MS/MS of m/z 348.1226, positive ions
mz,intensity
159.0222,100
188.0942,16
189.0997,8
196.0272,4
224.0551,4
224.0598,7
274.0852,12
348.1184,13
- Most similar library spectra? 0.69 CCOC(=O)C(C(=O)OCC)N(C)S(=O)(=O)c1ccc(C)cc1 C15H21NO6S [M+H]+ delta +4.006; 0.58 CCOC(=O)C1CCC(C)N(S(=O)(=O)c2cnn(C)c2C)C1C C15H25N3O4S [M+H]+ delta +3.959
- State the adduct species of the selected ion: [M+H]+
- Possible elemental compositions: C13H21N3O6S (+0.6 ppm), C10H22FN3O7S (-2.7 ppm), C15H19F2NO6 (-7.8 ppm), C22H15F2NO (+9.1 ppm); 75 CHNOPSFCl formulas within 10 ppm
- Neutral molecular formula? C13H21N3O6S
- Moieties: ester, sulfonamide, pyrazole
- Compound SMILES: CCOC(=O)C(C(=O)OCC)N(C)S(=O)(=O)c1cnn(C)c1C
- Instrument: Bruker timsTOF Pro 2
- CE: 20 eV
- Collision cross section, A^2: 172.1
